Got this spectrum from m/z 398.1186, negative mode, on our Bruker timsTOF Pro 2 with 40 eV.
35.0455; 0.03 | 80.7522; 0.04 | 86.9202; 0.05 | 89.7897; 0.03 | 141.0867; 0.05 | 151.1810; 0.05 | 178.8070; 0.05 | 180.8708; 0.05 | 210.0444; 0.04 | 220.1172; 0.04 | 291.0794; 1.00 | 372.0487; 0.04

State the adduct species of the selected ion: [M-H]-. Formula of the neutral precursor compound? C20H21N3O4S. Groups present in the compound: amide; sulfonamide; benzene ring; pyridine. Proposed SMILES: CC(NC(=O)c1cc(O)nc2ccccc12)c1ccc(S(=O)(=O)N(C)C)cc1.
